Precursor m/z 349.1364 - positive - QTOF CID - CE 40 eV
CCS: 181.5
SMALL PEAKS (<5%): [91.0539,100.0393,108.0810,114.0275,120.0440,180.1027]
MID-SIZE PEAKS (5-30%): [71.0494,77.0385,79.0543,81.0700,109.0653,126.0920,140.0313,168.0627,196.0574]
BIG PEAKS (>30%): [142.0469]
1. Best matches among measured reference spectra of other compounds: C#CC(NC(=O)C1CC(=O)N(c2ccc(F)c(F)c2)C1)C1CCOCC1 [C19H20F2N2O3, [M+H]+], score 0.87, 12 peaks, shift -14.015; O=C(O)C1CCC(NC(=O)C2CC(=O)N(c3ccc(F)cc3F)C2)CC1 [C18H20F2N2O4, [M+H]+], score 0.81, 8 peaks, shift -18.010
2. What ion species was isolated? [M+H]+
3. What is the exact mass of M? 348.1285
4. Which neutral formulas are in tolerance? C18H18F2N2O3 (+1.7 ppm), C10H25FN4O4S2 (-2.9 ppm), C15H25ClN2O3S (+4.8 ppm), C20H25ClOS (-6.7 ppm); 84 CHNOPSFCl formulas within 10 ppm
5. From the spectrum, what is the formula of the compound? C18H18F2N2O3
6. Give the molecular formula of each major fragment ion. 196.0574 C10H8F2NO+, 142.0469 C7H6F2N+, 109.0653 C7H9O+
7. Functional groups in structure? amide; lactam; benzene ring; aryl fluoride; alkyne
8. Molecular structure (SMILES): C#CC(NC(=O)C1CC(=O)N(c2ccc(F)c(F)c2)C1)C1CCCO1
